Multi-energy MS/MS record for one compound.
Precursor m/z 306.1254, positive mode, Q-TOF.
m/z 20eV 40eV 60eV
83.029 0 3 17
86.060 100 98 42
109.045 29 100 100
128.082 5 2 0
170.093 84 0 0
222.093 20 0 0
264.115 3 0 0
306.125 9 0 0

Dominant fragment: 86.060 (C4H8NO+) at low energy, 109.045 (C7H6F+) at high energy.
ADDUCT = [M+H]+
FRAGMENTS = 222.093 C12H13FNO2+, 109.045 C7H6F+, 86.060 C4H8NO+
FORMULA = C15H16FN3O3
SMILES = Cc1nc(C2COCCN2C(=O)Cc2ccccc2F)no1
